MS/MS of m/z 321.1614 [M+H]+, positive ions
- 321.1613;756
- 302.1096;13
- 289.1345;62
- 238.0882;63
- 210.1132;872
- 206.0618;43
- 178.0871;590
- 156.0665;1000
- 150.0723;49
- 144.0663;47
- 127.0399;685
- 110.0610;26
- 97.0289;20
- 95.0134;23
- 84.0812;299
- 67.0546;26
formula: C17H21FN2O3
fragments: 210.1132 C11H16NO3+, 156.0665 C7H10NO3+, 127.0399 C6H7O3+
smiles: COC(=O)C1(C(=O)N2CCC(Nc3ccccc3F)CC2)CC1
instrument: Bruker timsTOF Pro 2
collision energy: 20 eV
ccs: 169.9
